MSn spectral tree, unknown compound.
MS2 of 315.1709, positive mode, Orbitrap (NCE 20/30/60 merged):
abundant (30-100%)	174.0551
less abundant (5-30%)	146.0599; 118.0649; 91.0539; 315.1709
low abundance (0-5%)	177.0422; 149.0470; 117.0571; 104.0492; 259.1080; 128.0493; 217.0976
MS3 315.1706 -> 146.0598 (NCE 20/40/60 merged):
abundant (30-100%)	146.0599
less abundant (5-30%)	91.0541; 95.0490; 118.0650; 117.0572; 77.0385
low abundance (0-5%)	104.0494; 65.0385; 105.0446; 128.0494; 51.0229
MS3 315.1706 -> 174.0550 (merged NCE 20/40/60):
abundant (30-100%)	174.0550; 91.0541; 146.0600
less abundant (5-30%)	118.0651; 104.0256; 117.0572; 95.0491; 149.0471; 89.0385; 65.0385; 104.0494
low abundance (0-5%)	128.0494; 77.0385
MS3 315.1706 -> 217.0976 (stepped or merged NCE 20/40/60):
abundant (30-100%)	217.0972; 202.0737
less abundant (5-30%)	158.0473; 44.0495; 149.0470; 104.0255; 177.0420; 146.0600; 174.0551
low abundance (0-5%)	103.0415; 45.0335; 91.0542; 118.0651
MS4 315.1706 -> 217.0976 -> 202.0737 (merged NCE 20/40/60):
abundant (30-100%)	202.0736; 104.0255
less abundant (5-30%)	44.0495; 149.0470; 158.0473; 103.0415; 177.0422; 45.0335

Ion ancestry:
C18H23N2O3+ -(C9H15NO2)-> C9H8NO+
C18H23N2O3+ -(C8H15NO)-> C10H8NO2+
C18H23N2O3+ -(C6H10O)-> C12H13N2O2+ -(CH3)-> C11H10N2O2+
Which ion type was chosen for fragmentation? [M+H]+. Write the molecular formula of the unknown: C18H22N2O3. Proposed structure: COc1c(C(=O)N2CCOCC2CC2CC2)[nH]c2ccccc12.
